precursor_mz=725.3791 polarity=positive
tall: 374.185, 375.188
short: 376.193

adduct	[2M+Na]+
formula	C21H25N3O2
fragments	374.185 C21H25N3NaO2+
instrument	Bruker timsTOF Pro 2
collision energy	20 eV
ccs	273.2
